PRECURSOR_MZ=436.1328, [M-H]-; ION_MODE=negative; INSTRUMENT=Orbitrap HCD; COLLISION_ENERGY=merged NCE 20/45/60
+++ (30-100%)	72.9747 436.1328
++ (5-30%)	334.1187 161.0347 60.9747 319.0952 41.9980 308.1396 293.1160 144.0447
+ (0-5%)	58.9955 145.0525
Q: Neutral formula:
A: C23H23N3O4S
Q: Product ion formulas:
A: 334.1187 C19H16N3O3-, 308.1396 C18H18N3O2-, 161.0347 C8H5N2O2-, 145.0525 C9H7NO-, 72.9747 C2HOS-, 58.9955 C2H3S-, 41.9980 CNO-
Q: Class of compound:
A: Benzenoids > Benzene and substituted derivatives
Q: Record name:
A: N-(4-{[2-(5-METHOXY-1H-INDOL-3-YL)ETHYL]CARBAMOYL}PHENYL)-5,6-DIHYDRO-1,4-OXATHIINE-2-CARBOXAMIDE
Q: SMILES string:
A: COc1ccc2[nH]cc(CCNC(=O)c3ccc(NC(=O)C4=CSCCO4)cc3)c2c1
